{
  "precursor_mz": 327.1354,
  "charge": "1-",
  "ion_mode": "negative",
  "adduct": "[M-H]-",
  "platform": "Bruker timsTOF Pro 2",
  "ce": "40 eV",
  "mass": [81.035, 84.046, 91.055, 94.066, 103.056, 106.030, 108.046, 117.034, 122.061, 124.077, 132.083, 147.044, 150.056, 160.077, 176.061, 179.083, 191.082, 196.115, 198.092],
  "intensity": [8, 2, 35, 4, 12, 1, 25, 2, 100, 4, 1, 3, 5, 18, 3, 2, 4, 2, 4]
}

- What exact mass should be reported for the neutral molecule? 328.1423
- Candidate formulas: C18H20N2O4 (+1.1 ppm), C12H29N2O2PS2 (+5.7 ppm), C15H24N2O4S (-9.1 ppm); 52 CHNOPSFCl formulas within 10 ppm
- Which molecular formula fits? C18H20N2O4
- Identify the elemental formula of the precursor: C18H19N2O4-
- Translate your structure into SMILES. o1c(C2CC2)nc(C)c1C(=O)N(C)C(Cc1ccccc1)C(=O)O
